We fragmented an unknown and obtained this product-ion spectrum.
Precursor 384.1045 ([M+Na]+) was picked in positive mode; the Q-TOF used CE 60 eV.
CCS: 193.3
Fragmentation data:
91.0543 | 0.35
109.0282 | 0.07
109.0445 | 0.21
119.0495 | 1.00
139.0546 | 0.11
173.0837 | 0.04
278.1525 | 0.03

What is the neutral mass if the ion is [M+Na]+? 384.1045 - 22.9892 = 361.1153 Da.
Against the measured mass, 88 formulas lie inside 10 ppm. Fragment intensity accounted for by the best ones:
C9H16ClF4N9 -0.1 ppm, 99%
C19H20FNO3S +1.3 ppm, 100%
C20H13F2N5 +3.8 ppm, 99%
C13H21FN5O2PS +4.2 ppm, 100%
Product-ion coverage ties C19H20FNO3S with C13H21FN5O2PS; formula assigned as C19H20FNO3S (+1.3 ppm, RDBE 10).
Given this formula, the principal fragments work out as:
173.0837 C11H11NO+, loss of C8H9FNaO2S
119.0495 C8H7O+, loss of C11H13FNNaO2S
109.0445 C7H6F+, loss of C12H14NNaO3S; fluorobenzyl
91.0543 C7H7+, loss of C12H13FNNaO3S; benzyl/tropylium
Assign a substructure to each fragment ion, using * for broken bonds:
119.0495 *C(=O)c1ccc(C)cc1
109.0445 *Cc1ccccc1F
91.0543 *c1ccc(C)cc1
Annotation: c1(CN(C(=O)c2ccc(C)cc2)C2CCS(=O)(=O)C2)ccccc1F, C19H20FNO3S
